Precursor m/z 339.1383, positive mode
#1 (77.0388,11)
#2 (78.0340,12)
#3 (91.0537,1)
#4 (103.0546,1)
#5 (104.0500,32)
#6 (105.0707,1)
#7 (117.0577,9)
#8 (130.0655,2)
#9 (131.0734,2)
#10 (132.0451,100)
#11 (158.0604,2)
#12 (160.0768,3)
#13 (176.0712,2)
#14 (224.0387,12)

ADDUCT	[M+H]+
CANDIDATE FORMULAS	C9H19F5N6S (-0.5 ppm), C15H27ClO4S (-2.5 ppm), C16H22N2O4S (+2.9 ppm), C21H22O2S (-9.0 ppm); 67 CHNOPSFCl formulas within 10 ppm
FORMULA	C16H22N2O4S
FRAGMENTS	224.0387 C10H10NO3S+, 132.0451 C8H6NO+, 117.0577 C8H7N+, 104.0500 C7H6N+, 78.0340 C5H4N+, 77.0388 C6H5+
RDBE	7
SMILES	CC1CN(C(=O)c2ccc(N3CCCS3(=O)=O)cc2)CC(C)O1
INSTRUMENT	Bruker timsTOF Pro 2
COLLISION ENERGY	60 eV
CCS	183.4
